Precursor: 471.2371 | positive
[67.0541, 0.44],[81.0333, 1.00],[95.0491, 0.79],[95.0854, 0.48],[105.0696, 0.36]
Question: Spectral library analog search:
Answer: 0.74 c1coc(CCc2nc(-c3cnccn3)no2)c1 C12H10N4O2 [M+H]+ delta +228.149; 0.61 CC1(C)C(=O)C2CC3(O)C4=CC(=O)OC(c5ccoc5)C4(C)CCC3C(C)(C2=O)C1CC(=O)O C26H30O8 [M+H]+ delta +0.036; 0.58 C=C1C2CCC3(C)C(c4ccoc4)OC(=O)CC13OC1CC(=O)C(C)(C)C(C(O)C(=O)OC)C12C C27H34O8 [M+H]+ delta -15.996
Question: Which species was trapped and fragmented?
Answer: [M+H]+
Question: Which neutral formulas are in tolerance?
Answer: C21H35FN6OS2 (+0.1 ppm), C14H35N10O4PS (-0.6 ppm), C27H34O7 (-1.3 ppm), C16H35F5N6S2 (+2.9 ppm); 90 CHNOPSFCl formulas within 5 ppm
Question: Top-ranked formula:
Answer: C27H34O7
Question: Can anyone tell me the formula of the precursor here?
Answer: C27H35O7+
Question: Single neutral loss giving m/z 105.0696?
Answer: C19H26O7
Question: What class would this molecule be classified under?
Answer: Lipids and lipid-like molecules > Prenol lipids > Triterpenoids
Question: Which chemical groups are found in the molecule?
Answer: ester, lactone, ketone, methoxy, furan
Question: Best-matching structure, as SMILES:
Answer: C=C1C2CCC3(C)C(c4ccoc4)OC(=O)CC13OC1CC(=O)C(C)(C)C(CC(=O)OC)C12C
Question: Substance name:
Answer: Methyl angolensate
Question: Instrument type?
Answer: Orbitrap ID-X
Question: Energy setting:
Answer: NCE 60%
